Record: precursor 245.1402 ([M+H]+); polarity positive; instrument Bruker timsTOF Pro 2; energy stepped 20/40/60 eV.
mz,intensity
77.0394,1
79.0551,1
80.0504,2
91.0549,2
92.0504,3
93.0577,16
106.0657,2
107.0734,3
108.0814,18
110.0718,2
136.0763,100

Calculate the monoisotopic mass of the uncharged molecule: 244.1324. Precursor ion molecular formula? C13H17N4O+. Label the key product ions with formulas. 136.0763 C8H10NO+; 108.0814 C7H10N+; 93.0577 C6H7N+. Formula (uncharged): C13H16N4O. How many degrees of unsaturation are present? 8. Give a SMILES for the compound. Cc1ccnc(NCc2c(C)cc(C)[nH]c2=O)n1.
